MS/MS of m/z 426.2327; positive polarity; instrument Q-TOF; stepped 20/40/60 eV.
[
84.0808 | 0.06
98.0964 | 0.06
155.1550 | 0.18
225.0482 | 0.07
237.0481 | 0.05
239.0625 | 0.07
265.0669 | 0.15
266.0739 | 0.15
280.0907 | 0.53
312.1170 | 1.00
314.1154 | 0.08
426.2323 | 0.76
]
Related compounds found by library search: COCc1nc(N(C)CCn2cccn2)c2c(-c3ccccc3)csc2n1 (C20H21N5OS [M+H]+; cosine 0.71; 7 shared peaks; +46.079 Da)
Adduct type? [M+H]+
So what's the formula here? C23H31N5OS
Which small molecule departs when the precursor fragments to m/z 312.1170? C6H14N2
Annotated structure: CCN1CCN(C(C)CNc2nc(COC)nc3scc(-c4ccccc4)c23)CC1
